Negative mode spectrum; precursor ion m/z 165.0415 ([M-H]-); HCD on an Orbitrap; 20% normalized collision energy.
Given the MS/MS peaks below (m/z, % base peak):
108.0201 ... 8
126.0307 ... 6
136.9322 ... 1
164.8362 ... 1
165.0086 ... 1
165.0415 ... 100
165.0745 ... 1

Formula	C6H6N4O2
Class	Organoheterocyclic compounds > Imidazopyrimidines > Purines and purine derivatives
Groups	imidazole, pyrimidine
Name	1-methylxanthine
Smiles	Cn1c(=O)[nH]c2nc[nH]c2c1=O
Main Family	Theaceae
